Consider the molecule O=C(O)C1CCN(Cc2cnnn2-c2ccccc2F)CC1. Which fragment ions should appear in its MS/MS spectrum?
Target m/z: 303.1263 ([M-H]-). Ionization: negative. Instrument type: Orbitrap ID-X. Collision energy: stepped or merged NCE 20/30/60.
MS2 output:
# strong (30-100%)
128.071,131.060,157.076,239.128,303.124
# medium (5-30%)
110.040,117.045,130.065,134.040,183.066,211.122,283.118
